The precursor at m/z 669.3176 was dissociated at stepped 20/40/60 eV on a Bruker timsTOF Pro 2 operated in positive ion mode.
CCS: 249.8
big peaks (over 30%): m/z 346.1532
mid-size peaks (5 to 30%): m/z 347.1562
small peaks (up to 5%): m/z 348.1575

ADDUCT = [2M+Na]+
FORMULA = C19H21N3O2
PRECURSOR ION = C38H42N6NaO4+
